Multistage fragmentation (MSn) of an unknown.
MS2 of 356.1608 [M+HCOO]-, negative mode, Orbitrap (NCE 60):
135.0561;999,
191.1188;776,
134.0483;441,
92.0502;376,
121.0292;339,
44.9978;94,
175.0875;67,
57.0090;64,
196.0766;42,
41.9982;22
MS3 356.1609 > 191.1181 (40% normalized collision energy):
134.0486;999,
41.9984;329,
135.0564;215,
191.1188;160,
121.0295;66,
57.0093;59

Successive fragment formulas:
C19H22N3O4- -(C8H7NO3)-> C11H15N2O-
Q: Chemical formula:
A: C18H21N3O2
Q: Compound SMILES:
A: CC(C)(C)N(NC(=O)Nc1ccccc1)C(=O)c1ccccc1
Q: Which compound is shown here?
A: 2-benzoyl-2-tert-butyl-N-phenylhydrazinecarboxamide
